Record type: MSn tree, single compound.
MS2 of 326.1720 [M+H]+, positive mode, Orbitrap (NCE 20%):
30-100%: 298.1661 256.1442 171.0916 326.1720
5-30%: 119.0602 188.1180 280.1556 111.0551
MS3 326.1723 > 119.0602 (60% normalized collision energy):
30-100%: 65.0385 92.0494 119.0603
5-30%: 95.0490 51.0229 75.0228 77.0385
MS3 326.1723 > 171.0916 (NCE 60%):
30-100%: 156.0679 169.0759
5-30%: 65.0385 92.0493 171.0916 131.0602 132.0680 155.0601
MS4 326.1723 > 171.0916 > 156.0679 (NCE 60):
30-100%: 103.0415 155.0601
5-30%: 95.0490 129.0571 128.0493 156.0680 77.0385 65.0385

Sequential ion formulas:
C16H20N7O+ -(C9H13N5O)-> C7H7N2+
C16H20N7O+ -(C5H9N5O)-> C11H11N2+ -(CH3)-> C10H8N2+
formula: C16H19N7O
smiles: O=C(CCCn1cnnn1)N1CCCC1c1nc2ccccc2[nH]1
